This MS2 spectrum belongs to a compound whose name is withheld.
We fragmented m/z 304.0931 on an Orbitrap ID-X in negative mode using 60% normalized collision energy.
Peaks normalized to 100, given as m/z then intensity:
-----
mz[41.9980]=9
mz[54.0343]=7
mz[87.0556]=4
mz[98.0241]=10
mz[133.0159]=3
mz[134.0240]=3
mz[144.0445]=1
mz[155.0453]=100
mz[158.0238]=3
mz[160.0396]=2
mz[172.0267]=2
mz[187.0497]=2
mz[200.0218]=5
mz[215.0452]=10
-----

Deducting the [M-H]- adduct from the precursor gives 304.0931 + 1.0073 = 305.1004 Da.
Filtering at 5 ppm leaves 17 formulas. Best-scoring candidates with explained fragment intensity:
C9H16ClN7O3 +0.2 ppm, 95%
C7H18ClF2N7S +0.9 ppm, 68%
C12H17F2N3O2S -1.9 ppm, 96%
C14H15N3O5 -2.6 ppm, 100%
C13H21FNO2PS -3.6 ppm, 93%
The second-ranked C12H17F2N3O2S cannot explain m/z 187.0497, whereas C14H15N3O5 assigns it as C10H7N2O2-.
Fragments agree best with C14H15N3O5, which has 9 rings plus double bonds and a -2.6 ppm error.
So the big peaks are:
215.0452 C11H7N2O3-, loss of C3H7NO2
155.0453 C6H7N2O3-, loss of C8H7NO2
134.0240 C7H4NO2-, loss of C7H10N2O3
41.9980 CNO-, loss of C13H14N2O4; cyanate
Final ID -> COC(=O)Nc1cccc(Oc2cc(=O)n(C)c(=O)n2C)c1 | C14H15N3O5
